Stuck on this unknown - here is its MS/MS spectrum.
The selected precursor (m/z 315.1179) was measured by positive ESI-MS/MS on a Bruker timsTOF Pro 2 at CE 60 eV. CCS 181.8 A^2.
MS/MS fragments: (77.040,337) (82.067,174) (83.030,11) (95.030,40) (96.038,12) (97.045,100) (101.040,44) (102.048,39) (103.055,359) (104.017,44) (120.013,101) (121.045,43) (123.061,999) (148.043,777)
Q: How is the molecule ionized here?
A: [M+H]+
Q: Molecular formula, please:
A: C14H19FN2O3S
Q: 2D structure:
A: Cc1ccc(CNC(=O)CN2CCS(=O)(=O)CC2)cc1F
